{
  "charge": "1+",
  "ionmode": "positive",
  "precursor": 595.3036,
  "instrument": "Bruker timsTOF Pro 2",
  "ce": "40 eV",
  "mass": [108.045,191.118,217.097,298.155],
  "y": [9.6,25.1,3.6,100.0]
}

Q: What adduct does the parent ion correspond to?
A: [2M+H]+
Q: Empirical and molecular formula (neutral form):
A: C17H19N3O2
Q: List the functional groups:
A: amide; pyridine; piperidine
Q: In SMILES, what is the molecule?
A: Cc1c[nH]cc1C(=O)N1CC2CC(C1)c1cccc(=O)n1C2
